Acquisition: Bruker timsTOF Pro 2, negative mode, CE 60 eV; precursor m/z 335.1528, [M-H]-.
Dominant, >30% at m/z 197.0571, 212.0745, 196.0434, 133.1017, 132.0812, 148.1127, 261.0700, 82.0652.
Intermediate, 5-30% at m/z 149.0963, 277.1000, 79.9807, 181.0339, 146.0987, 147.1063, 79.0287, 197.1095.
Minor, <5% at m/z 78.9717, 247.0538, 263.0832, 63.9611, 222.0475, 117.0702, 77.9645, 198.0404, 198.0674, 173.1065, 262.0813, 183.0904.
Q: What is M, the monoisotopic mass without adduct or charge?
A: 336.1620
Q: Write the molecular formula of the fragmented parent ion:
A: C16H23N4O2S-
Q: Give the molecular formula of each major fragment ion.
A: 212.0745 C10H14NO2S-, 196.0434 C9H10NO2S-, 181.0339 C9H9O2S-, 133.1017 C10H13-, 79.9807 H2NO2S-, 79.0287 C4H3N2-, 78.9717 HNO2S-, 63.9611 O2S-
Q: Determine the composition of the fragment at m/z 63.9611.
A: O2S-
Q: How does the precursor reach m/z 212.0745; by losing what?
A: C6H9N3
Q: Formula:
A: C16H24N4O2S
Q: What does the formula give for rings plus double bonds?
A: 7
Q: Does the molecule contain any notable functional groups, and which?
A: sulfonamide, benzene ring
Q: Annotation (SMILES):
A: S(=O)(=O)(NCc1c(C)nnn1CC)c1ccc(C(C)(C)C)cc1
